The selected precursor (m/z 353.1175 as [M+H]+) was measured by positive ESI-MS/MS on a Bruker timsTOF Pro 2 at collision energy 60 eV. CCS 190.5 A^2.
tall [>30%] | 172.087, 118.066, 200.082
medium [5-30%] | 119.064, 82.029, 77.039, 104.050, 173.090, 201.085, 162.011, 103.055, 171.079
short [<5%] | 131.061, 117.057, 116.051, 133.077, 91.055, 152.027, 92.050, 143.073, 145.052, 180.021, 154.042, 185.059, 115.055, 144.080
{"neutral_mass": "352.1091", "candidate_formulas": "C15H18FN4O3P (+0.5 ppm), C16H26ClFOS2 (+1.3 ppm), C19H17ClN4O (+3.2 ppm), C20H12N6O (+8.4 ppm), C13H22ClFN4O2S (-9.6 ppm); 101 CHNOPSFCl formulas within 10 ppm", "formula": "C19H17ClN4O", "precursor_ion": "C19H18ClN4O+", "groups": "amide, benzene ring, aryl chloride", "name": "1-(6-chloro-2,3-dihydro-1H-indol-1-yl)-2-(4-methyl-5-phenyl-4H-1,2,4-triazol-3-yl)ethan-1-one", "smiles": "Cn1c(CC(=O)N2CCc3ccc(Cl)cc32)nnc1-c1ccccc1"}
